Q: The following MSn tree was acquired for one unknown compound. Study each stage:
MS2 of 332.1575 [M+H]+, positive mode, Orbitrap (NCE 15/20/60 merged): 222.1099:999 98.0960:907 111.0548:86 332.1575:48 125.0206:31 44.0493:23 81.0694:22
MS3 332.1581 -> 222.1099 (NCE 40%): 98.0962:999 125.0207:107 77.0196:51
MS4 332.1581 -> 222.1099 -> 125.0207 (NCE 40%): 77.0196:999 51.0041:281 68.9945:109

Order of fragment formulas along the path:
C15H21F3N3O2+ -(C5H6N2O)-> C10H15F3NO+ -(C6H11N)-> C4H4F3O+
{"formula": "C15H20F3N3O2", "smiles": "Cc1ccc(OCC2CCN(C(=O)CCC(F)(F)F)CC2)nn1"}
